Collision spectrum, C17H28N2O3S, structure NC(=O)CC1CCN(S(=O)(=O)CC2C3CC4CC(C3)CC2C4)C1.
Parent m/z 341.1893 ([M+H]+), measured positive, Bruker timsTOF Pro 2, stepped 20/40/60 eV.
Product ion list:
strong (>30%): 112.0765 [C6H10NO+] 149.1334 [C11H17+] 324.1634 [C17H26NO3S+] 341.1898 [C17H29N2O3S+]
medium (5-30%): 81.0704 [C6H9+] 93.0707 [C7H9+] 107.0864 [C8H11+] 129.1032 [C6H13N2O+]
